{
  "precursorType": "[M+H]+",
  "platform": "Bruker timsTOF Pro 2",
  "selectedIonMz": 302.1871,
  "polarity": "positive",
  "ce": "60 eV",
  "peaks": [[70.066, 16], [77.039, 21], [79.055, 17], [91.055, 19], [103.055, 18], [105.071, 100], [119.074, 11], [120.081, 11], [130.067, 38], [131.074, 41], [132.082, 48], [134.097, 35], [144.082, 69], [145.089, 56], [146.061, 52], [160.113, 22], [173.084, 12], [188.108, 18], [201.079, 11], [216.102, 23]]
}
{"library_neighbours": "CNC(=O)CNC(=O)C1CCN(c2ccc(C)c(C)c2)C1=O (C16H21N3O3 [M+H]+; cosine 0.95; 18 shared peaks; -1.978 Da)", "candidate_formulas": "C9H25ClFN7O (+1.7 ppm), C17H23N3O2 (+2.6 ppm), C16H28ClNO2 (-3.4 ppm); 15 CHNOPSFCl formulas within 10 ppm", "formula": "C17H23N3O2", "fragments": "146.061 C9H8NO+, 145.089 C10H11N+, 144.082 C10H10N+, 132.082 C9H10N+, 105.071 C8H9+", "diagnostic_ions": "77.039 = phenyl", "rdbe": "8", "groups": "amide; lactam; primary amine; benzene ring; pyrrolidine", "smiles": "Cc1ccc(N2CCC(C(=O)N3CCC(N)C3)C2=O)cc1C", "name": "3-[(3R)-3-aminopyrrolidine-1-carbonyl]-1-(3,4-dimethylphenyl)pyrrolidin-2-one"}
